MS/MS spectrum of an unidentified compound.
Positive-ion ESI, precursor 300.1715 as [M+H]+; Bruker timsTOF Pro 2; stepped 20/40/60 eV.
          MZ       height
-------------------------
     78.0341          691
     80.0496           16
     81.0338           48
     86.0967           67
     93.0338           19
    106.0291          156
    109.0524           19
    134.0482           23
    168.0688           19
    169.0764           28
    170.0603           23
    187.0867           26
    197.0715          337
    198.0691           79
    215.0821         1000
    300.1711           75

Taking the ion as [M+H]+, the neutral mass is 300.1715 - 1.0073 = 299.1642 Da.
Formula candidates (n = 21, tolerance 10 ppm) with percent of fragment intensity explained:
C10H21N9S +0.5 ppm, 73%
C8H23FN7O2P +2.5 ppm, 60%
C17H21N3O2 +2.8 ppm, 97%
The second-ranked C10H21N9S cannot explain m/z 169.0764, whereas C17H21N3O2 assigns it as C11H9N2+.
The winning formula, C17H21N3O2, shows a +2.8 ppm deviation and RDBE 9.
Can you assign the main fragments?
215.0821 C12H11N2O2+, loss of piperidine (C5H11N)
197.0715 C12H9N2O+, loss of C5H13NO
106.0291 C6H4NO+, loss of C11H18N2O
86.0967 C5H12N+, loss of C12H10N2O2
81.0338 C5H5O+, loss of C12H17N3O
78.0341 C5H4N+, loss of C12H18N2O2
Fragment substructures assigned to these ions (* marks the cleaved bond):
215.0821 *C(CNC(=O)c1ccccn1)c1ccco1
106.0291 *C(=O)c1ccccn1
86.0967 *N1CCCCC1
81.0338 *C(*)c1ccco1
Correct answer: O=C(NCC(c1ccco1)N1CCCCC1)c1ccccn1 with formula C17H21N3O2
